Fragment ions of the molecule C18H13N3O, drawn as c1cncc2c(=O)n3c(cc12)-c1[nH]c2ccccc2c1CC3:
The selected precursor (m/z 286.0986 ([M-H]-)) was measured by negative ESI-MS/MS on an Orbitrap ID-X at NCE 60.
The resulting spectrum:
peak 286.099 / 1000 [C18H12N3O-] | peak 271.075 / 659 [C17H9N3O-] | peak 260.083 / 603 [C16H10N3O-] | peak 284.083 / 452 | peak 142.066 / 130 [C10H8N-] | peak 116.050 / 72 [C8H6N-] | peak 243.092 / 65 | peak 167.061 / 62 | peak 41.998 / 54 [CNO-] | peak 242.072 / 34 [C16H8N3-] | peak 270.069 / 30 | peak 145.041 / 28 [C8H5N2O-] | peak 283.074 / 27 | peak 117.046 / 22 [C7H5N2-] | peak 141.045 / 20 [C9H5N2-]
